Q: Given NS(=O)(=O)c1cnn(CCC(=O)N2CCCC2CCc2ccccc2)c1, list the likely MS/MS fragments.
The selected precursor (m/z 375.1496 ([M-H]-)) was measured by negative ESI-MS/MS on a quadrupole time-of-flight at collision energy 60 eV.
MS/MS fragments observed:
- faint (<5%): 78.9746
- moderate (5-30%): 146.0036 / 118.9922 / 67.0308
- intense (>30%): 77.9659
Collision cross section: 186.9
